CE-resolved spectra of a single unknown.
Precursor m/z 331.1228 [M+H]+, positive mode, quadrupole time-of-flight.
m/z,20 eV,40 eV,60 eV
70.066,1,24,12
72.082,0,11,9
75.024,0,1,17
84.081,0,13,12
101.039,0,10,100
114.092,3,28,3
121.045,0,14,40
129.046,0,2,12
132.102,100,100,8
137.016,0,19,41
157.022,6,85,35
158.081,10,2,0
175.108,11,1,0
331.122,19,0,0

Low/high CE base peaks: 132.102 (C6H14NO2+) / 101.039 (C8H5+).
Peak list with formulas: 175.108 C7H15N2O3+; 157.022 C8H7ClF+; 137.016 C8H6Cl+; 132.102 C6H14NO2+; 121.045 C8H6F+; 114.092 C6H12NO+; 101.039 C8H5+; 84.081 C5H10N+. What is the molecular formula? C15H20ClFN2O3. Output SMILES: CC1CN(C(=O)NC(C)c2c(F)cccc2Cl)CC(CO)O1.
